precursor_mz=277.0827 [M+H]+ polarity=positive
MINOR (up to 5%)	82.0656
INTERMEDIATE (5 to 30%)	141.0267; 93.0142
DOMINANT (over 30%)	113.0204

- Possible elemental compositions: C11H14F2N2O2S (+3.7 ppm), C16H17ClS (+5.3 ppm), C9H18ClFO6 (-7.9 ppm); 40 CHNOPSFCl formulas within 10 ppm
- Proposed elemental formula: C11H14F2N2O2S
- Exercise: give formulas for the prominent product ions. 113.0204 C6H3F2+
- Output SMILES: NC1CCCN(S(=O)(=O)c2ccc(F)c(F)c2)C1
- What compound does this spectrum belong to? 1-(3,4-difluorobenzenesulfonyl)piperidin-3-amine
- Instrument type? Bruker timsTOF Pro 2
- Collision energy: 60 eV
